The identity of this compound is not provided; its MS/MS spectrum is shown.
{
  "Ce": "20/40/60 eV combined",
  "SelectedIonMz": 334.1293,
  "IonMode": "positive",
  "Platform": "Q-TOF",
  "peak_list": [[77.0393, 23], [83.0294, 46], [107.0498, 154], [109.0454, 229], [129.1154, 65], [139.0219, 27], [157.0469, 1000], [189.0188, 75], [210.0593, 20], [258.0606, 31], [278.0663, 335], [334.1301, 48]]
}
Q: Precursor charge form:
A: [M+H]+
Q: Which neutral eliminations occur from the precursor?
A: C4H8 (butene) to 278.0663
Q: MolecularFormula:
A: C15H21F2NO3S
Q: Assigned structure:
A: CC(C(=O)NC(C)(C)C)S(=O)Cc1cccc(OC(F)F)c1
Q: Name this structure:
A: N-tert-butyl-2-{[3-(difluoromethoxy)phenyl]methanesulfinyl}propanamide
